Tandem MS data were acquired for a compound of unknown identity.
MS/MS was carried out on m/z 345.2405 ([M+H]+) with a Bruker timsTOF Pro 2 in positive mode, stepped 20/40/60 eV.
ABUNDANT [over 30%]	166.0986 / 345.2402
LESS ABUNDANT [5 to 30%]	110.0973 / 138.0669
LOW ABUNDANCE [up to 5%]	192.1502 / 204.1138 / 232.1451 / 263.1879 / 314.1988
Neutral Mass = 344.2325
Precursor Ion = C18H29N6O+
Fragments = 166.0986 C8H12N3O+; 138.0669 C6H8N3O+; 110.0973 C7H12N+
Formula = C18H28N6O
Rdbe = 8
Groups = tertiary amine, aniline nitrogen, piperidine, pyrazole
Smiles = CCOc1cncc(N(C)CC2CCCN(C)C2c2ccnn2C)n1
